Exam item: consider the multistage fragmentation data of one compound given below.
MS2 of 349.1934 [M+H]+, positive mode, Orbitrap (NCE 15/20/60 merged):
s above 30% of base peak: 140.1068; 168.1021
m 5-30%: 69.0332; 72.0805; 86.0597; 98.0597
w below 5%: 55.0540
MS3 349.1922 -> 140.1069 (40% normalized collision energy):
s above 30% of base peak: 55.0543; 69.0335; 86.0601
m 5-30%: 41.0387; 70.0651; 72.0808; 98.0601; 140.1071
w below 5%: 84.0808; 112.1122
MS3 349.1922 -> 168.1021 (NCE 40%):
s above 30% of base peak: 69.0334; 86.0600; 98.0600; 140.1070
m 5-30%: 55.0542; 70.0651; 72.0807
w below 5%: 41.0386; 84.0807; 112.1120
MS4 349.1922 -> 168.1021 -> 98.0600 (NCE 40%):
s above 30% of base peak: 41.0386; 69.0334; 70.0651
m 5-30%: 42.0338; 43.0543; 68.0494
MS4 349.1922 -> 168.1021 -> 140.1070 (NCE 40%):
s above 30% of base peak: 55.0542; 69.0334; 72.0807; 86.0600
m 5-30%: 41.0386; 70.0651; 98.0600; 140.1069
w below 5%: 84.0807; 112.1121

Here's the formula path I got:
C19H26FN2O3+ -(C11H12FNO2)-> C8H14NO+
C19H26FN2O3+ -(C10H12FNO)-> C9H14NO2+ -(C4H6O)-> C5H8NO+
C19H26FN2O3+ -(C10H12FNO)-> C9H14NO2+ -(CO)-> C8H14NO+
Best-fit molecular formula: C19H25FN2O3. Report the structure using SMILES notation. CC(C)C(C(=O)N1CCOC(c2cccc(F)c2)C1)N1CCCC1=O.
